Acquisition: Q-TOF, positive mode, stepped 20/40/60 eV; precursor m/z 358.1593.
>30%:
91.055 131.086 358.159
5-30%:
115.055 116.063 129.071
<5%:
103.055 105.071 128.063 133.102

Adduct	[M+H]+
Candidate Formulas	C19H23N3O2S (+2.6 ppm), C17H25FNO4P (+4.2 ppm), C16H27N3O2S2 (-6.8 ppm), C17H22F3N3S (+9.4 ppm); 65 CHNOPSFCl formulas within 10 ppm
Formula	C19H23N3O2S
Precursor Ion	C19H24N3O2S+
Diagnostic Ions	91.055 = benzyl/tropylium
Smiles	O=S(=O)(c1cccnc1)N1CCN(Cc2ccccc2C2CC2)CC1
Name	1-[(2-cyclopropylphenyl)methyl]-4-(pyridine-3-sulfonyl)piperazine
